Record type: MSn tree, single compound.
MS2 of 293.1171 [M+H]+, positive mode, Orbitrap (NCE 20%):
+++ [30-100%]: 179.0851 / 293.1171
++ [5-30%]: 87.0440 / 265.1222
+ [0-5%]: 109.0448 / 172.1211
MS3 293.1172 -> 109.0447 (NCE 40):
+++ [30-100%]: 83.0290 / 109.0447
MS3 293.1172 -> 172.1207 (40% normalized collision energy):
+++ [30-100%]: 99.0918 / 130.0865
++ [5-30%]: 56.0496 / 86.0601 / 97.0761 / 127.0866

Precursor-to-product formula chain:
C11H21N2O5S+ -(C3H5O3S)-> C8H16N2O2+
- Which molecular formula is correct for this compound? C11H20N2O5S
- Putative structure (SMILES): CCS(=O)(=O)N1CCN(C(=O)C2COCCO2)CC1
